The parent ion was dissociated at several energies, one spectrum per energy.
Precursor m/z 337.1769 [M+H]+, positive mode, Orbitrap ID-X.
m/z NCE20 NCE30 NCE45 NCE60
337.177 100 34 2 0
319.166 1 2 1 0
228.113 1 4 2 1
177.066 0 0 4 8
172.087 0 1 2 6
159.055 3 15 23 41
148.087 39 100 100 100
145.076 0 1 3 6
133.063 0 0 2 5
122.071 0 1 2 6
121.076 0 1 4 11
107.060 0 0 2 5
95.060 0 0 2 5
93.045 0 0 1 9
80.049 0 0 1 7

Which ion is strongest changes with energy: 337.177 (C18H21N6O+) at the low end, 148.087 (C8H10N3+) at the high end.
{"fragments": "159.055 C9H7N2O+; 148.087 C8H10N3+; 121.076 C7H9N2+", "formula": "C18H20N6O", "smiles": "c1(N2CC(N(C)C(=O)c3nn(C)c4ccccc34)C2)ccc(C)nn1"}
